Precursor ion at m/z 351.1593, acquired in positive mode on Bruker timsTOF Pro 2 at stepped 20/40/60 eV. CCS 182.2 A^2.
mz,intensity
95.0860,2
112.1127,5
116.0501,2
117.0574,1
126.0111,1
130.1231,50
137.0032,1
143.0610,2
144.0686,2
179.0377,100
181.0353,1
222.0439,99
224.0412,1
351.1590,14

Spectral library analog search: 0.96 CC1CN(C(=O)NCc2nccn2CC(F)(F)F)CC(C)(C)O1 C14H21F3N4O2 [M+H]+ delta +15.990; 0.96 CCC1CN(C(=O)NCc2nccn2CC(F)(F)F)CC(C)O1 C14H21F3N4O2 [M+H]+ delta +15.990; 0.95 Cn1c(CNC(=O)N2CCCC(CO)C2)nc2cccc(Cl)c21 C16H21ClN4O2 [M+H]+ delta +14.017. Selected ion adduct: [M+H]+. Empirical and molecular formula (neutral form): C17H23ClN4O2. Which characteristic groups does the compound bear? alcohol; urea; benzene ring; piperidine; imidazole; aryl chloride. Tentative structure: Cn1c(CNC(=O)N2CCCC(C)(CO)C2)nc2cccc(Cl)c21.
